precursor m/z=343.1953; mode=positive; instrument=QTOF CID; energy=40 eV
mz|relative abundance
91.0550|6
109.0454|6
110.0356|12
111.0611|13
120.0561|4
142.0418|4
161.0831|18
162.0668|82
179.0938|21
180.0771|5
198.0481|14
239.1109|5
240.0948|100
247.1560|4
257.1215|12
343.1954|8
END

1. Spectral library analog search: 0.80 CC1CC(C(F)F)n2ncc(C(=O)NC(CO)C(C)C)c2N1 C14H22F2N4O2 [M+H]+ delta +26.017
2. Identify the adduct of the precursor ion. [M+H]+
3. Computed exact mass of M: 342.1867
4. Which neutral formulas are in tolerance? C16H24F2N4O2 (+3.8 ppm), C16H32F2OS2 (+5.1 ppm), C21H24F2N2 (-8.0 ppm); 37 CHNOPSFCl formulas within 10 ppm
5. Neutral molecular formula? C16H24F2N4O2
6. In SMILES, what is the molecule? CCC(C)(CO)NC(=O)c1cnn2c1NC(C1CC1)CC2C(F)F
